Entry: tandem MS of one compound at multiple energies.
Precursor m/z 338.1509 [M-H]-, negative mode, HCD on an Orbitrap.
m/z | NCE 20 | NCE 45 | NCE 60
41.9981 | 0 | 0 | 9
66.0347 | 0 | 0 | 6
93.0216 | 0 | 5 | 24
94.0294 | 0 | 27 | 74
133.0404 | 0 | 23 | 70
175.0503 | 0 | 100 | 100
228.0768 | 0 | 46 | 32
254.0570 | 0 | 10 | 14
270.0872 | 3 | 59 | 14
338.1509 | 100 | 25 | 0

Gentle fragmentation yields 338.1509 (C19H20N3O3-) as the main ion, while stronger fragmentation makes 175.0503 (C9H7N2O2-) the main ion.
FORMULA: C19H21N3O3
SMILES: CC(=O)Nc1cccc(NC(=O)c2ccnc(OC3CCCC3)c2)c1
